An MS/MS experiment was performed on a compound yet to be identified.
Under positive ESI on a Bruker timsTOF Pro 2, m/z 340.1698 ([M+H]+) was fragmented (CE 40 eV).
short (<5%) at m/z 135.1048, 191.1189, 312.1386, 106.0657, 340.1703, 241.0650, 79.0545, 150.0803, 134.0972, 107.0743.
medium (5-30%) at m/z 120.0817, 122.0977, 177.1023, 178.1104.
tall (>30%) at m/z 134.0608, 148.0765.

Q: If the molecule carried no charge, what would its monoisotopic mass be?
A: 339.1617
Q: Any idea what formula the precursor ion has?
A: C16H26N3O3S+
Q: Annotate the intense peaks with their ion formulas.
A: 148.0765 C9H10NO+; 134.0608 C8H8NO+; 120.0817 C8H10N+
Q: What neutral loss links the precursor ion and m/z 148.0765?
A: C7H16N2O2S
Q: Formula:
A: C16H25N3O3S
Q: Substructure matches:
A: amide, aniline nitrogen, sulfonamide, benzene ring
Q: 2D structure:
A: CN(C)c1ccc(C(=O)NCCS(=O)(=O)NCC2CCC2)cc1
Q: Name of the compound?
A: N-{2-[(cyclobutylmethyl)sulfamoyl]ethyl}-4-(dimethylamino)benzamide
